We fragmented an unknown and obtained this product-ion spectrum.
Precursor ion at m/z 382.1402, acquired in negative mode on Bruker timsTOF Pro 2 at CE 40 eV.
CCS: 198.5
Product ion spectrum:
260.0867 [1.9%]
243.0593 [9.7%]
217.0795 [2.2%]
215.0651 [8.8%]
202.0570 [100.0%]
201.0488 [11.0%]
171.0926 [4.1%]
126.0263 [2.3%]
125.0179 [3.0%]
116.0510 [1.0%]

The [M-H]- assignment implies a neutral mass of 382.1402 + 1.0073 = 383.1475 Da.
Mass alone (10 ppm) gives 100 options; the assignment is C21H22FN3OS, error +1.9 ppm, RDBE 12.
Identify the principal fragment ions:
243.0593 C13H11N2OS-, loss of C8H10FN
215.0651 C12H11N2S-, loss of C9H10FNO
202.0570 C11H10N2S-, loss of C10H11FNO
201.0488 C11H9N2S-, loss of C10H12FNO
171.0926 C11H11N2-, loss of C10H10FNOS
Product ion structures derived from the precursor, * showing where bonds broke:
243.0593 *C(=O)CSc1nc(Cc2ccccc2)c(C)[nH]1
215.0651 *CSc1nc(Cc2ccccc2)c(C)[nH]1
202.0570 *Sc1nc(Cc2ccccc2)c(C)[nH]1
201.0488 *Sc1nc(Cc2ccccc2)c(C)[nH]1
Identity: 2-[(4-benzyl-5-methyl-1H-imidazol-2-yl)sulfanyl]-N-[2-(2-fluorophenyl)ethyl]acetamide, C21H22FN3OS, structure Cc1[nH]c(SCC(=O)NCCc2ccccc2F)nc1Cc1ccccc1.
